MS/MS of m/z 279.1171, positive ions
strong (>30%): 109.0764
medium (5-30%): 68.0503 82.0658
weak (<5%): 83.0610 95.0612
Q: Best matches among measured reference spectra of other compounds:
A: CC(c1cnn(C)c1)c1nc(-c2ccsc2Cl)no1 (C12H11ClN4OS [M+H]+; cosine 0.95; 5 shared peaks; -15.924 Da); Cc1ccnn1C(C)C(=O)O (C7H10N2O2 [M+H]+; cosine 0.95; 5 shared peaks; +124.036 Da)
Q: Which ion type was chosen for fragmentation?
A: [M+H]+
Q: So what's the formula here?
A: C14H18N2O2S
Q: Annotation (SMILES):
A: n1(C)cc(CCS(=O)(=O)c2ccc(C)c(C)c2)cn1
Q: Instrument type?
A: Bruker timsTOF Pro 2
Q: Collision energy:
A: 40 eV
Q: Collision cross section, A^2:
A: 169.6
